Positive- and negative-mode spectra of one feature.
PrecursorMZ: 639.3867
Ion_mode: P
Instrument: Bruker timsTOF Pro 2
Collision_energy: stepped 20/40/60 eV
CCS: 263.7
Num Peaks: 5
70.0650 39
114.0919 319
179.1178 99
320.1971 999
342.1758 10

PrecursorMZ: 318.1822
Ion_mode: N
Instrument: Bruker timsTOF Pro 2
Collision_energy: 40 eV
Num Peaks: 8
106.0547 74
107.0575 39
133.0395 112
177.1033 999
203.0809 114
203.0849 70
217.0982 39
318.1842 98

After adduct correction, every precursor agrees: 319.1897 from 639.3867 as [2M+H]+, 319.1895 from 318.1822 as [M-H]-.
Assigned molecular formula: C17H25N3O3. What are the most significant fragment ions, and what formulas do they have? from the [M-H]- precursor, 217.0982 C12H13N2O2-, 203.0809 C11H11N2O2-, 177.1033 C10H13N2O-, 133.0395 C7H5N2O-, 106.0547 C6H6N2-. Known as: 2-methyl-N-[4-(2-{[(oxolan-2-yl)methyl]amino}acetamido)phenyl]propanamide. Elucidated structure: CC(C)C(=O)Nc1ccc(NC(=O)CNCC2CCCO2)cc1.
